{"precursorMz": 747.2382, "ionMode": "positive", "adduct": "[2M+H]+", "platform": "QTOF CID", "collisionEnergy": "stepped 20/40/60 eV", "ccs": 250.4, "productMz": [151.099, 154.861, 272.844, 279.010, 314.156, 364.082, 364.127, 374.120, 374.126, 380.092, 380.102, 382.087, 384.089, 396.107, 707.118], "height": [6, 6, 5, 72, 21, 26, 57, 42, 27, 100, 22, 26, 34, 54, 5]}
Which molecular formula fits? C18H14F3N5O. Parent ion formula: C36H29F6N10O2+. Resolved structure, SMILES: O=C(Cn1nnc(-c2cccc(C(F)(F)F)c2)n1)N1CCc2ccccc21.
